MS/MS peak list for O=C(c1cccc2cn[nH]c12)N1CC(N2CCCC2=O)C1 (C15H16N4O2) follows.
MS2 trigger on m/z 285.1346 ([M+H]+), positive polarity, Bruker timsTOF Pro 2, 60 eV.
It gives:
86.0601 : 3
90.0343 : 100
96.0813 : 6
98.0609 : 2
117.0458 : 81
124.0770 : 4
144.0563 : 2
145.0405 : 53
